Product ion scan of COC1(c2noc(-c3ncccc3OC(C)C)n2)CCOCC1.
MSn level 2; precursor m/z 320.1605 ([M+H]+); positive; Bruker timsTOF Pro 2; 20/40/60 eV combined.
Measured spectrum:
strong (>30%): 288.135 258.124 216.078 115.076 94.030 85.066
medium (5-30%): 246.088 164.071 146.061 122.025
weak (<5%): 320.160 229.062 172.088 164.046 139.051 125.072 123.057 122.061 112.040 83.050
